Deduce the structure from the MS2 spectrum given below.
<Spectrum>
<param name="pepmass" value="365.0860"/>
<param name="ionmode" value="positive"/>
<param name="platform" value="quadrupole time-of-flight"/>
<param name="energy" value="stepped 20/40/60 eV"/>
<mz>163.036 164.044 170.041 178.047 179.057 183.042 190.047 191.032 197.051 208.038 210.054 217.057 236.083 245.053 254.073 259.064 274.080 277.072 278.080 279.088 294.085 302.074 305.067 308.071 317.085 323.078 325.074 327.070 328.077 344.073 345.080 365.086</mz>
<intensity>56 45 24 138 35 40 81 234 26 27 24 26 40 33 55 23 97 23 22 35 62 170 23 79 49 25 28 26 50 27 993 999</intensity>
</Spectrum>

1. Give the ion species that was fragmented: [M+H]+
2. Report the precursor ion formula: C16H12F3N4O3+
3. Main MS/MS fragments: 345.080 C16H11F2N4O3+, 328.077 C16H10F2N4O2+, 308.071 C16H9FN4O2+
4. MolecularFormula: C16H11F3N4O3
5. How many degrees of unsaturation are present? 12
6. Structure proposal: Cn1c(=O)[nH]c(=O)c2nc(C=Cc3cccc(C(F)(F)F)c3)c(O)nc21
7. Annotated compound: 7-hydroxy-1-methyl-6-{2-[3-(trifluoromethyl)phenyl]ethenyl}-1,2,3,4-tetrahydropteridine-2,4-dione
